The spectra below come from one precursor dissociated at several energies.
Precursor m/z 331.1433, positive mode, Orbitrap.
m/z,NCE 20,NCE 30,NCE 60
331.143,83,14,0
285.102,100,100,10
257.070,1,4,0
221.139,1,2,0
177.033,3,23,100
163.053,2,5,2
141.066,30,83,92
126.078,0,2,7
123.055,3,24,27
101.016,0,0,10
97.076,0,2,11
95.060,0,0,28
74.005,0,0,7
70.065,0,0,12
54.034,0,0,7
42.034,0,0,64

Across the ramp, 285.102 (C11H17N4O3S+) is the base peak at the low end and 177.033 (C5H9N2O3S+) at the high end.
ADDUCT: [M+H]+
FORMULA: C13H22N4O4S
SMILES: CCOC(=O)N1CCCN(S(=O)(=O)c2cn(C)c(C)n2)CC1
